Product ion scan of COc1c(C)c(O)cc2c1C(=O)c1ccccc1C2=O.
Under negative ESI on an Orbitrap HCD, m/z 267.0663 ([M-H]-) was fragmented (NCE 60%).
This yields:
MAJOR (>30%): 223.0390 [C14H7O3-] 224.0467
